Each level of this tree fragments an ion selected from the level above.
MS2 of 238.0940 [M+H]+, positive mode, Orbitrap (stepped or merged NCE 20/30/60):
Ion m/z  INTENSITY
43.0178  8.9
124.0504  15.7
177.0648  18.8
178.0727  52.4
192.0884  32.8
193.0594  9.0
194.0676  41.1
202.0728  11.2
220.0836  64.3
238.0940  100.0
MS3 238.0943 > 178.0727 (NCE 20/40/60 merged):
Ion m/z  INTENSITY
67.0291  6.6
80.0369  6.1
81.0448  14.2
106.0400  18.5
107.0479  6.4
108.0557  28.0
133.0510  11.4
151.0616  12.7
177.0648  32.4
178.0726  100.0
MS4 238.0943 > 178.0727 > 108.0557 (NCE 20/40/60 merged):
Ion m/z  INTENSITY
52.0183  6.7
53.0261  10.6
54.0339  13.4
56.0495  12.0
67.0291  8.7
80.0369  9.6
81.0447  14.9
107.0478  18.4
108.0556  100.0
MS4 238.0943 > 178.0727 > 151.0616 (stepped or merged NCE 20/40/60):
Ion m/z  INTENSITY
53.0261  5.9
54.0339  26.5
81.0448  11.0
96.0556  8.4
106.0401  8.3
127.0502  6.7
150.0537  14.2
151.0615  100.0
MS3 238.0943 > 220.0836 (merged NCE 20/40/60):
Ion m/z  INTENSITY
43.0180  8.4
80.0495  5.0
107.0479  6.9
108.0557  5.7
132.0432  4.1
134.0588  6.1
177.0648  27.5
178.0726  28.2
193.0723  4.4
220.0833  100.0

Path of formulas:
C9H12N5O3+ -(C2H4O2)-> C7H8N5O+ -(CHN)-> C6H7N4O+
C9H12N5O3+ -(H2O)-> C9H10N5O2+
formula	C9H11N5O3
class	Organoheterocyclic compounds > Pteridines and derivatives > Pterins and derivatives
name	(1R,2S)-1-(4-hydroxy-2-imino-1H-pteridin-6-yl)propane-1,2-diol
smiles	CC(O)C(O)c1cnc2[nH]c(N)nc(=O)c2n1
